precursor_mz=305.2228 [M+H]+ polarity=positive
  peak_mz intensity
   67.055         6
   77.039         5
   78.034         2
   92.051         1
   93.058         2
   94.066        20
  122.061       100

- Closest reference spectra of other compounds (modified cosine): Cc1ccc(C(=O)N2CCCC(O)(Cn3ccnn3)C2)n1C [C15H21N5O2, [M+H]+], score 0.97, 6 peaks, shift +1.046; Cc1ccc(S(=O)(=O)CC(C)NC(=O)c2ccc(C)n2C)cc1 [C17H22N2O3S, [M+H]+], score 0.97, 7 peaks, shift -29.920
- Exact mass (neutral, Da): 304.2151
- What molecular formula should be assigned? C18H28N2O2
- Substructures: amide, alcohol, pyrrolidine
- 2D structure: OC1(C)CCCCC1C1CCCN1C(=O)c1ccc(C)n1C
- Instrument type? Bruker timsTOF Pro 2
- CE: 60 eV
- CCS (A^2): 172.5
